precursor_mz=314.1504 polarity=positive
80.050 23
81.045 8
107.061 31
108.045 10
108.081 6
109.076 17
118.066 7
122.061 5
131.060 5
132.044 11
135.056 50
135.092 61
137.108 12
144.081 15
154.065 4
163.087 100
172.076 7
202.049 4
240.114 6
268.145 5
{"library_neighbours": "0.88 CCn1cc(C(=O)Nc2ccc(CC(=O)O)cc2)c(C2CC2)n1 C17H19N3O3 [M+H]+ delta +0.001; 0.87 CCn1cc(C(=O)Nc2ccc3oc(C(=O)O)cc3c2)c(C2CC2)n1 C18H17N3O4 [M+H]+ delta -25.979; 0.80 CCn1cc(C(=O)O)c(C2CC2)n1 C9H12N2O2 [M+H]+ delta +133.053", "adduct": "[M+H]+", "formula": "C17H19N3O3", "smiles": "CCn1cc(C(=O)Nc2cccc(CC(=O)O)c2)c(C2CC2)n1", "instrument": "Bruker timsTOF Pro 2", "collision_energy": "40 eV", "ccs": "172.7"}
